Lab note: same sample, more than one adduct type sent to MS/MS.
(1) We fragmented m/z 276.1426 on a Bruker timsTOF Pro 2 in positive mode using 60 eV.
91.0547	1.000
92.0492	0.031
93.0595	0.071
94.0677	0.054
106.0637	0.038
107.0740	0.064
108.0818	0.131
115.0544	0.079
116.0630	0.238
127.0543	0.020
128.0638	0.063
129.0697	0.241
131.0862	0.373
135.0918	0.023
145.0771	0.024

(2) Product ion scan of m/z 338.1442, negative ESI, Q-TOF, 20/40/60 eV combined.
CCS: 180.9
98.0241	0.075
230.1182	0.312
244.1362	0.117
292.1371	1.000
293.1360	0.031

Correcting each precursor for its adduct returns 293.1459 from 276.1426 as [M+H-H2O]+; 293.1460 from 338.1442 as [M+HCOO]-.
Q: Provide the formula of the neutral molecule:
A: C16H23NO2S
Q: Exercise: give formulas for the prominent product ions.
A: from the [M+H-H2O]+ precursor, 131.0862 C10H11+; 129.0697 C10H9+; 116.0630 C9H8+; 108.0818 C7H10N+; 91.0547 C7H7+
Q: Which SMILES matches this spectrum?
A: CSCC(C)(O)CNC(=O)C1CCCc2ccccc21
